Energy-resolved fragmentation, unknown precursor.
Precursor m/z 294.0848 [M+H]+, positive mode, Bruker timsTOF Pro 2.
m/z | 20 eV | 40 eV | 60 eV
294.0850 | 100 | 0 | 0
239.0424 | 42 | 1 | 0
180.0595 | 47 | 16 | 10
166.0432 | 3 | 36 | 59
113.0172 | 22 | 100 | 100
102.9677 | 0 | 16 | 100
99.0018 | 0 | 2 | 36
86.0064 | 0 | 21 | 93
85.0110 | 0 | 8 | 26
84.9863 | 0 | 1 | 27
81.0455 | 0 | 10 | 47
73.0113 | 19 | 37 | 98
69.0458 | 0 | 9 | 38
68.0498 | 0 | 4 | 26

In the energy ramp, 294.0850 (C12H16N5S2+) starts as the base peak and 113.0172 (C4H5N2S+) ends as it.
fragments	180.0595 C8H10N3S+; 166.0432 C7H8N3S+; 113.0172 C4H5N2S+; 99.0018 C3H3N2S+; 84.9863 C2HN2S+
formula	C12H15N5S2
smiles	c1(Sc2nnc(C3CC3)n2CC=C)nc(CC)ns1
